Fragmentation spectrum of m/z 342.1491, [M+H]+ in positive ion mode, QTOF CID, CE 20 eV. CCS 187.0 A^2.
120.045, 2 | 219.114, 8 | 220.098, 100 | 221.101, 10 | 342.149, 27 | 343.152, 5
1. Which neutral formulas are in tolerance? C15H29ClFNS2 (+1.2 ppm), C18H22F3NS (-2.0 ppm), C15H23N3O4S (+2.6 ppm), C20H20FNO3 (-2.6 ppm), C11H25FN5O2PS (-9.5 ppm); 54 CHNOPSFCl formulas within 10 ppm
2. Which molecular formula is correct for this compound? C15H23N3O4S
3. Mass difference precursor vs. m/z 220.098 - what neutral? C3H10N2OS
4. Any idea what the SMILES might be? CCC(OC)C(=O)Nc1ccc(C(=O)N=S(C)(=O)N(C)C)cc1
